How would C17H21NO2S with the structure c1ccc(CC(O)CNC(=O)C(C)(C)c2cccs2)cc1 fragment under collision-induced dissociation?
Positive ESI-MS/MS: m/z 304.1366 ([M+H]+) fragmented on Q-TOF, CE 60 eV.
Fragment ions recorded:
- above 30% of base peak: 125.043 [C7H9S+]	97.011	91.054 [C7H7+]
- 5-30%: 117.070 [C9H9+]	115.054 [C9H7+]	85.011 [C4H5S+]
- below 5%: 110.018 [C6H6S+]	109.011 [C6H5S+]	81.070	79.054 [C6H7+]
Collision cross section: 171.5
